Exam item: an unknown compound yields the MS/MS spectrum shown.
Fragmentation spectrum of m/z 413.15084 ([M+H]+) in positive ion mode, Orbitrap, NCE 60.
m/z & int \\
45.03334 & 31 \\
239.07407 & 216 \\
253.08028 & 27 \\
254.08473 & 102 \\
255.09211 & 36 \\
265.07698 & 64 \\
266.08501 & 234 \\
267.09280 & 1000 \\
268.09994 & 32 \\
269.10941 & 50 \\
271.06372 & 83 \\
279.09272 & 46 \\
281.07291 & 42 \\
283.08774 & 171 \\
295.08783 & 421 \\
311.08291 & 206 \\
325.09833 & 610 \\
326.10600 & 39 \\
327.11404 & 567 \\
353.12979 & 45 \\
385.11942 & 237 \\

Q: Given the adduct [M+H]+, what is the neutral mass? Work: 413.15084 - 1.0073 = 412.1436 Da.
Taking C22H21FN2O5 from the 91 candidates at 5 ppm (+0.3 ppm error, RDBE 13).
Reading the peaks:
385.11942 C20H18FN2O5+, loss of ethylene (C2H4)
327.11404 C18H16FN2O3+, loss of C4H6O2
325.09833 C18H14FN2O3+, loss of C4H8O2
311.08291 C17H12FN2O3+, loss of C5H10O2
295.08783 C17H12FN2O2+, loss of C5H10O3
283.08774 C16H12FN2O2+, loss of C6H10O3
267.09280 C16H12FN2O+, loss of C6H10O4
266.08501 C16H11FN2O+, loss of C6H11O4
239.07407 C15H10FNO+, loss of C7H12NO4
The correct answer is ETHYL 2-{[2-(4-FLUOROPHENYL)-6-(2-METHOXYACETAMIDO)QUINOLIN-4-YL]OXY}ACETATE, C22H21FN2O5, SMILES CCOC(=O)COc1cc(-c2ccc(F)cc2)nc2ccc(NC(=O)COC)cc12.
